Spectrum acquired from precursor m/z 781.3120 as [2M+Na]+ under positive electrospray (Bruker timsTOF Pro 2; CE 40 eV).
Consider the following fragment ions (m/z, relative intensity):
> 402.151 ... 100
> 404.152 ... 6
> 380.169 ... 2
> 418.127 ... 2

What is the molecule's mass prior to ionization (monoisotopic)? 379.1617. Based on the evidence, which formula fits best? C20H26FNO3S. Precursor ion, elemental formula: C40H52F2N2NaO6S2+.
